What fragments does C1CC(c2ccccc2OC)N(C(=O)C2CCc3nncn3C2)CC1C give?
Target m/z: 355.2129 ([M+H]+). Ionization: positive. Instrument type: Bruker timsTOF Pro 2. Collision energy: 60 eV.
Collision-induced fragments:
> 91.0547 1000
> 122.0716 906
> 121.0652 356
> 147.0807 162
> 150.0666 132
> 93.0703 87
> 107.0492 83
> 96.0562 76
> 115.0546 70
> 132.0570 60
> 95.0610 58
> 120.0566 54
> 110.0716 50
> 117.0702 50
> 124.0855 49
> 77.0392 47
